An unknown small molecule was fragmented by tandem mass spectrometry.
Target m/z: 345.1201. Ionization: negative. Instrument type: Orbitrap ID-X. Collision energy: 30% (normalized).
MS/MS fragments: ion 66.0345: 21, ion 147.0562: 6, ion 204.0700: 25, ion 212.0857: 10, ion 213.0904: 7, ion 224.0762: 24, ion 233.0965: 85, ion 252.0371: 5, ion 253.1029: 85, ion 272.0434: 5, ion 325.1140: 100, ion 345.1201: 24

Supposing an [M-H]- ion, M works out to 345.1201 + 1.0073 = 346.1274 Da.
Mass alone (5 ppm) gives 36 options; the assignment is C14H20F2N4O2S, error -0.4 ppm, RDBE 6.
Fragments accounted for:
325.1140 C14H18FN4O2S-, loss of hydrogen fluoride (FH)
212.0857 C9H14N3OS-, loss of C5H5F2NO
204.0700 C11H9FN2O-, loss of C3H10FN2OS
147.0562 C8H7N2O-, loss of C6H12F2N2OS
66.0345 C4H4N-, loss of C10H15F2N3O2S
It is 3,3-difluoro-N-[4-(trimethyl-S-aminosulfonimidoyl)phenyl]pyrrolidine-1-carboxamide, C14H20F2N4O2S; SMILES string CN=S(=O)(c1ccc(NC(=O)N2CCC(F)(F)C2)cc1)N(C)C.
